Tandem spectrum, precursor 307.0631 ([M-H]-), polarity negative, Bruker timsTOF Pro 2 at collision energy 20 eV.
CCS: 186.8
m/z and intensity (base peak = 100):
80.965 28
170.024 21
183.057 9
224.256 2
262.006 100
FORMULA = C10H17ClN4O3S
SMILES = CN(C)S(=O)(=O)NCCNC(=O)c1cc(Cl)cn1C
